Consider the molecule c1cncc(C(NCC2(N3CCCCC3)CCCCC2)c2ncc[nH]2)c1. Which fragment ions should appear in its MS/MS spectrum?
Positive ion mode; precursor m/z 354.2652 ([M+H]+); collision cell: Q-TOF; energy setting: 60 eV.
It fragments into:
Peak m/z            Relative intensity  Annotation
===========================================================
86.097              77                  C5H12N+
90.034              23                  C6H4N+
95.086              161                 C7H11+
98.097              66                  C6H12N+
104.050             58                  C7H6N+
107.061             29                  C6H7N2+
112.113             27                  C7H14N+
117.045             177                 C7H5N2+
131.061             254
157.064             147                 C9H7N3+
158.072             1000                C9H8N3+
166.159             26                  C11H20N+
180.175             63                  C12H22N+
CCS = 186.8
